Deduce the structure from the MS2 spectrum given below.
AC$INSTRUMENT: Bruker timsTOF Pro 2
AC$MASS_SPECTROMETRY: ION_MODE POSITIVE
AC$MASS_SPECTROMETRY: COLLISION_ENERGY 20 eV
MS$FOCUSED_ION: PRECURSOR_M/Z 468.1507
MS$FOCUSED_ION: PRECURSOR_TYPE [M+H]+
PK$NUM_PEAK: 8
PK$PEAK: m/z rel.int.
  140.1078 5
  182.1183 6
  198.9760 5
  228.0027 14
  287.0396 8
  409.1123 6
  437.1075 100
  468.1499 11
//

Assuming [M+H]+, subtracting the adduct gives 468.1507 - 1.0073 = 467.1434 Da for the neutral.
Elemental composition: C21H30BrN3O4, +3.1 ppm, RDBE 8.
Main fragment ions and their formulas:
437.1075 C20H26BrN2O4+, loss of methylamine (CH5N)
409.1123 C19H26BrN2O3+, loss of C2H5NO
287.0396 C11H16BrN2O2+, loss of C10H15NO2
228.0027 C9H11BrNO+, loss of C12H20N2O3
198.9760 C8H8BrO+, loss of C13H23N3O3
182.1183 C10H16NO2+, loss of C11H15BrN2O2
140.1078 C8H14NO+, loss of C13H17BrN2O3
Fragment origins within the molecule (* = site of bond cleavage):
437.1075 *C(=O)CN(Cc1cc(OC)ccc1Br)C(=O)CCC1CCN(C(C)=O)CC1
409.1123 *CN(Cc1cc(OC)ccc1Br)C(=O)CCC1CCN(C(C)=O)CC1
287.0396 *N(CC(=O)NC)Cc1cc(OC)ccc1Br
228.0027 *CN(*)Cc1cc(OC)ccc1Br
Our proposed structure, CNC(=O)CN(Cc1cc(OC)ccc1Br)C(=O)CCC1CCN(C(C)=O)CC1, matches the formula C21H30BrN3O4.
